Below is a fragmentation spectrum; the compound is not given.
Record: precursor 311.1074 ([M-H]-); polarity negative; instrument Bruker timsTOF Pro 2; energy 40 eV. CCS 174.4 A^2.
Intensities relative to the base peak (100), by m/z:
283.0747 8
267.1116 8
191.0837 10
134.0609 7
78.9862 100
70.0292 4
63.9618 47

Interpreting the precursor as [M-H]- gives M = 311.1074 + 1.0073, i.e. 312.1147 Da.
For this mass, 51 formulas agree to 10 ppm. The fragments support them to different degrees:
C14H20N2O4S +1.0 ppm, 96%
C11H21FN2O5S -2.7 ppm, 92%
C9H21ClN6O2S +3.7 ppm, 92%
C8H21N6O3PS +4.3 ppm, 96%
C12H25O5PS -4.3 ppm, 90%
Rather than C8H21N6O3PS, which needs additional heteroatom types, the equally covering C14H20N2O4S is selected (+1.0 ppm, RDBE 6).
Taking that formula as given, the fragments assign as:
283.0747 C12H15N2O4S-, loss of ethylene (C2H4)
191.0837 C10H11N2O2-, loss of C4H8O2S
134.0609 C8H8NO-, loss of C6H11NO3S
78.9862 CH3O2S-, loss of C13H16N2O2
70.0292 C3H4NO-, loss of C11H15NO3S
63.9618 O2S-, loss of C14H19N2O2
Substructures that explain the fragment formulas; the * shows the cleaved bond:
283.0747 *Oc1nc(C)ccc1C(=O)NC1(C)CCS(=O)(=O)C1
134.0609 *c1ccc(C)nc1OCC
Formula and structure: C14H20N2O4S; CCOc1nc(C)ccc1C(=O)NC1(C)CCS(=O)(=O)C1
